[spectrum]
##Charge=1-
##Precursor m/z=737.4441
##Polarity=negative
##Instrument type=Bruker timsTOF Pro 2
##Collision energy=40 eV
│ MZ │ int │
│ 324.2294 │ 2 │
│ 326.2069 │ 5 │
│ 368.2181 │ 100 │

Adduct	[2M-H]-
Formula	C18H31N3O5
Name	2-{N-[(4-{[(4-methylcyclohexyl)carbamoyl]methyl}morpholin-2-yl)methyl]acetamido}acetic acid
Smiles	CC(=O)N(CC(=O)O)CC1CN(CC(=O)NC2CCC(C)CC2)CCO1
